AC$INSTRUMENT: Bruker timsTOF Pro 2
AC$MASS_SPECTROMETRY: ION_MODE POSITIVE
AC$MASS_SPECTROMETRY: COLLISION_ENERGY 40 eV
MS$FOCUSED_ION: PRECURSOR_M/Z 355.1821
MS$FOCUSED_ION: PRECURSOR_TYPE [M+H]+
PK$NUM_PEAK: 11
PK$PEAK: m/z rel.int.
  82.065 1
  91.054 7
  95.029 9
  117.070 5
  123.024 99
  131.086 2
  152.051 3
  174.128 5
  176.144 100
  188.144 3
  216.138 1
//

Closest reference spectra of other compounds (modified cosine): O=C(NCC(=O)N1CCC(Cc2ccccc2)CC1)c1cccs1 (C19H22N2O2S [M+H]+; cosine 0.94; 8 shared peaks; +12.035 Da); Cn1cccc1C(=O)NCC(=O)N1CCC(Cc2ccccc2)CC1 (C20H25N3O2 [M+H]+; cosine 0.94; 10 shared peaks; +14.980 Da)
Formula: C21H23FN2O2
Annotate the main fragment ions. 123.024 C7H4FO+; 95.029 C6H4F+; 91.054 C7H7+
List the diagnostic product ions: 91.054 = benzyl/tropylium
Top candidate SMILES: O=C(NCC(=O)N1CCC(Cc2ccccc2)CC1)c1ccc(F)cc1
Chemical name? N-[2-(4-benzylpiperidin-1-yl)-2-oxoethyl]-4-fluorobenzamide
